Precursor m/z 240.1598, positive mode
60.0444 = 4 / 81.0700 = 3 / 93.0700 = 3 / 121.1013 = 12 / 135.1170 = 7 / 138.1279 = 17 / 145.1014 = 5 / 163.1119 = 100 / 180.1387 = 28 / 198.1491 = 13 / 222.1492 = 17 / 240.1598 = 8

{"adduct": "[M+H]+", "formula": "C13H21NO3", "fragments": "222.1492 C13H20NO2+, 198.1491 C11H20NO2+, 180.1387 C11H18NO+, 163.1119 C11H15O+, 145.1014 C11H13+, 138.1279 C9H16N+, 135.1170 C10H15+, 121.1013 C9H13+", "class": "Organic acids and derivatives > Carboxylic acids and derivatives > Amino acids, peptides, and analogues", "name": "(5E,7E)-3-acetamidoundeca-5,7-dienoic acid", "smiles": "CCCC=CC=CCC(CC(=O)O)NC(C)=O", "instrument": "Orbitrap ID-X", "collision_energy": "NCE 20%"}
